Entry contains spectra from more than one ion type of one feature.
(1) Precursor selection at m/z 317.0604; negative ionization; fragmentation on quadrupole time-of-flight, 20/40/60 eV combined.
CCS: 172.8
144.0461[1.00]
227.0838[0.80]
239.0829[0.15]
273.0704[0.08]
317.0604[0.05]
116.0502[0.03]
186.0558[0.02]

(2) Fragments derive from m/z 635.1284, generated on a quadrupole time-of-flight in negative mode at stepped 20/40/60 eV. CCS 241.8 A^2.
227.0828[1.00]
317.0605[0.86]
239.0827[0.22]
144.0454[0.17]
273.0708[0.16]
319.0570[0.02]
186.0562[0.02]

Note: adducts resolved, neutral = 318.0677 from 317.0604 as [M-H]-, 318.0678 from 635.1284 as [2M-H]-.
formula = C15H14N2O4S
fragments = from the [M-H]- precursor, 273.0704 C14H13N2O2S-; 239.0829 C14H11N2O2-; 227.0838 C13H11N2O2-; 144.0461 C9H6NO-; 116.0502 C8H6N-
smiles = O=C(NC1(C(=O)O)CCSC1)c1cc2ccccc2c(=O)[nH]1
